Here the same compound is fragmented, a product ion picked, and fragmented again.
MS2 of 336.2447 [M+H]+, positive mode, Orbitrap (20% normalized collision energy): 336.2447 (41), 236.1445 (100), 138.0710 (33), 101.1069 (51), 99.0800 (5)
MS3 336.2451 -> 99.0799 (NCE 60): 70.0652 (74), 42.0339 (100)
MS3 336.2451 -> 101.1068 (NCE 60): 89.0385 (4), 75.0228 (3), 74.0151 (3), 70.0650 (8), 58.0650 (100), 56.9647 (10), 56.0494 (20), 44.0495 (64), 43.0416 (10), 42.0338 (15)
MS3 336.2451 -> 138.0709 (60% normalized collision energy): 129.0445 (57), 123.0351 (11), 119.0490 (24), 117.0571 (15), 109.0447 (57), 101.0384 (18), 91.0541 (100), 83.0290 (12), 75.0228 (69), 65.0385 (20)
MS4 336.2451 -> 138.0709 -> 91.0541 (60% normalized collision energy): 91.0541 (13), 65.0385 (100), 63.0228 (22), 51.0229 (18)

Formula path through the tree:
C19H31FN3O+ -(C13H20FN3)-> C6H11O+
C19H31FN3O+ -(C14H18FNO)-> C5H13N2+
C19H31FN3O+ -(C11H22N2O)-> C8H9FN+ -(CH2FN)-> C7H7+
Formula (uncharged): C19H30FN3O
Putative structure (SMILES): C1CN(C)CCN1C(CNC(=O)CC(C)(C)C)c1ccc(F)cc1
